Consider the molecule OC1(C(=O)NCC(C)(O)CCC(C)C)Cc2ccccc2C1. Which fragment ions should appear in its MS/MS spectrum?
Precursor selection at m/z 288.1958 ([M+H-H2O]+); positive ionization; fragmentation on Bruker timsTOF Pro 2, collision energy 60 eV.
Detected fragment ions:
69.0700 18 C5H9+
70.0660 3 C4H8N+
77.0389 27 C6H5+
79.0543 25 C6H7+
81.0700 4 C6H9+
89.0388 4 C7H5+
91.0550 40 C7H7+
103.0556 19 C8H7+
105.0707 39 C8H9+
115.0551 100 C9H7+
117.0708 57 C9H9+
127.0559 5 C10H7+
128.0633 8 C10H8+
133.0657 23 C9H9O+
143.0487 3 C10H7O+
